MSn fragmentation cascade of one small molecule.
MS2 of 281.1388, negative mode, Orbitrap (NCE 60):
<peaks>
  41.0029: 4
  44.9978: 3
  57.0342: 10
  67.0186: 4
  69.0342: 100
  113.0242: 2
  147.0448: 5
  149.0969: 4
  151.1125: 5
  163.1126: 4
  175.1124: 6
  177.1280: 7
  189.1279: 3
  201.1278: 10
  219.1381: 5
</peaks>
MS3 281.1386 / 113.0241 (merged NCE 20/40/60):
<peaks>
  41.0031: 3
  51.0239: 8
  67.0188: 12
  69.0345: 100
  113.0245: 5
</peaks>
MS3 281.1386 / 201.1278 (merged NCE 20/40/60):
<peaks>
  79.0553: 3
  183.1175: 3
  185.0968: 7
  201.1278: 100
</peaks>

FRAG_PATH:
C15H21O5-, minus C10H16O2 gives C5H5O3-
C15H21O5-, minus CH4O4 gives C14H17O-
{"adduct": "[M-H]-", "formula": "C15H22O5", "class": "Prenol lipids / Terpene lactones", "smiles": "C1(=O)OC(O)C2=C1CC(C)(O)C1CC(C)(C)CC1C2O", "name": "Lactarolide a", "main_genus": "Lactarius"}
